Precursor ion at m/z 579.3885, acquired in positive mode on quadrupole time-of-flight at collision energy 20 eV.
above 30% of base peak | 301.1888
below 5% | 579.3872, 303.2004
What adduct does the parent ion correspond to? [2M+Na]+. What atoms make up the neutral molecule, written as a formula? C16H26N2O2. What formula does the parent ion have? C32H52N4NaO4+. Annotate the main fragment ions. 301.1888 C16H26N2NaO2+.
